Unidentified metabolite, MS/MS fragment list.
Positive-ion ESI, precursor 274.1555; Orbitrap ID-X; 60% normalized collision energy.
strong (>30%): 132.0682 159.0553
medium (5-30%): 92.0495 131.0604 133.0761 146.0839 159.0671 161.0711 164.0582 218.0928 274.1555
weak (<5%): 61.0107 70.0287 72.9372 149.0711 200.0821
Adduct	[M+H]+
Neutral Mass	273.1477
Precursor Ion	C15H20N3O2+
Fragments	159.0553 C9H7N2O+, 133.0761 C8H9N2+, 132.0682 C8H8N2+
Formula	C15H19N3O2
Rdbe	8
Groups	amide, benzene ring, morpholine, imidazole
Smiles	CCC1COCCN1C(=O)c1ccc2c(c1)ncn2C
